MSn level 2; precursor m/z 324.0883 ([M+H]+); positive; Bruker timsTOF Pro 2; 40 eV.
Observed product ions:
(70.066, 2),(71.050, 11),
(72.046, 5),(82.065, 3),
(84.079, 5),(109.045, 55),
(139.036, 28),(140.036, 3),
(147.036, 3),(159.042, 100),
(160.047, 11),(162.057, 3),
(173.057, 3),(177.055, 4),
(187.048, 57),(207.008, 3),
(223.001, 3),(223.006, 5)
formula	C13H16F3NO3S
smiles	FC(F)(F)Cc1ccc(S(=O)(=O)N(C)C2CCOC2)cc1
